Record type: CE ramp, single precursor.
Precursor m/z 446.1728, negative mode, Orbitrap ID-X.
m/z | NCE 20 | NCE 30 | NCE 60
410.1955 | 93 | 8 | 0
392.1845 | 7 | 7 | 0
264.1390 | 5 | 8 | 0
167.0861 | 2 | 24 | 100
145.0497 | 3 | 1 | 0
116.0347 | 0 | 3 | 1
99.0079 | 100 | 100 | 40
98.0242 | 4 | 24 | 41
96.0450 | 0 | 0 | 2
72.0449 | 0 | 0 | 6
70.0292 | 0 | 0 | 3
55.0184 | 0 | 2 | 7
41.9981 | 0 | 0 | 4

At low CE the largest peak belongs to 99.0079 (C4H3O3-); by high CE, 167.0861 (C13H11-) is largest.
Adduct: [M+Cl]-
Fragments: 410.1955 C24H28NO5-; 167.0861 C13H11-; 99.0079 C4H3O3-; 98.0242 C4H4NO2-
Formula: C24H29NO5
Class: Biphenyls and derivatives
Smiles: CCOC(=O)C(C)CC(Cc1ccc(-c2ccccc2)cc1)NC(=O)CCC(=O)O
Name: Sacubitril
